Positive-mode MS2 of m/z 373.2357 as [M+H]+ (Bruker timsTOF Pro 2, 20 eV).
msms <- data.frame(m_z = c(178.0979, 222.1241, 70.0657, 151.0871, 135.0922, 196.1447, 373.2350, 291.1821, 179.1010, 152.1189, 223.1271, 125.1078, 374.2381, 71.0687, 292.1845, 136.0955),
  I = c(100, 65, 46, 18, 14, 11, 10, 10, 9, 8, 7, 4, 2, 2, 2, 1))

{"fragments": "222.1241 C11H16N3O2+, 178.0979 C9H12N3O+, 70.0657 C4H8N+", "formula": "C19H28N6O2", "rdbe": "9", "groups": "urea; pyrrolidine; pyrazole", "smiles": "CC(NC(=O)N1CCCC1c1cnn(C)c1)c1nc(C2CCCCC2)no1"}
